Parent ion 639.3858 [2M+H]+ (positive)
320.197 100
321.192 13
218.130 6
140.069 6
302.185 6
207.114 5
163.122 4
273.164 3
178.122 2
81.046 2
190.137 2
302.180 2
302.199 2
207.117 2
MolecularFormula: C17H25N3O3
Structure, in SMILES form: CCn1cc(C2OCCCC2C(=O)N2CC(O)(C3CC3)C2)cn1
Instrument: Bruker timsTOF Pro 2
Energy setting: 40 eV
Collision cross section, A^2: 253.6
